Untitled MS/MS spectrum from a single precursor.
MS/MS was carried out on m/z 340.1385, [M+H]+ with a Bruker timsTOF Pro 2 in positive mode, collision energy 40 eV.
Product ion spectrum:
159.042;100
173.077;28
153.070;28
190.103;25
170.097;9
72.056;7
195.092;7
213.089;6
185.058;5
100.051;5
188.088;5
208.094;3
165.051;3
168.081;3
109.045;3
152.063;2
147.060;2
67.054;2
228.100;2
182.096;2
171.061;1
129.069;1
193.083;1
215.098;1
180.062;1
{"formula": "C15H16F3N5O", "name": "2-(1H-1,2,3,4-tetrazol-1-yl)-N-{2-[2-(trifluoromethyl)phenyl]cyclopentyl}acetamide", "smiles": "O=C(Cn1cnnn1)NC1CCCC1c1ccccc1C(F)(F)F"}
